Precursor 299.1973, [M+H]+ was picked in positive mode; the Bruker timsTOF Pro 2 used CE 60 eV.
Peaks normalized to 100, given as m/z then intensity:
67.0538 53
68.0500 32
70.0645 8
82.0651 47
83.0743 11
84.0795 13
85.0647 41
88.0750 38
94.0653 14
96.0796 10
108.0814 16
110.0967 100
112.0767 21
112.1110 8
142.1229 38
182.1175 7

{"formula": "C15H26N2O4", "smiles": "COC(=O)C(C)N1CCC(NC(=O)C2CCOCC2)CC1"}
